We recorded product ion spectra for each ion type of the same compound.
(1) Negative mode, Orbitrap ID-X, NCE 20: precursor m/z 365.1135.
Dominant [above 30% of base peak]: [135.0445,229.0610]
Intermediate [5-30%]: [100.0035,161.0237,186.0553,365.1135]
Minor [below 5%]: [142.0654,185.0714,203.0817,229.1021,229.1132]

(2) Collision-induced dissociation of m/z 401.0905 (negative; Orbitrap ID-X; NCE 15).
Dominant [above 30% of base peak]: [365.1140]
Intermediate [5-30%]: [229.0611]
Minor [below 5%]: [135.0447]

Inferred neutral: 366.1208 from 365.1135 as [M-H]-; 366.1211 from 401.0905 as [M+Cl]-
1. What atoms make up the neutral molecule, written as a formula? C20H18N2O5
2. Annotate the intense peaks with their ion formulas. from the [M+Cl]- precursor, 365.1140 C20H17N2O5-, 229.0611 C12H9N2O3-
3. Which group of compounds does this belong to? Organic acids and derivatives / Carboxylic acids and derivatives
4. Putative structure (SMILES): O=C(C=Cc1ccc(O)c(O)c1)NC(Cc1c[nH]c2ccccc12)C(=O)O
5. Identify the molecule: N-Caffeoyltryptophan
6. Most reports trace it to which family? Rubiaceae
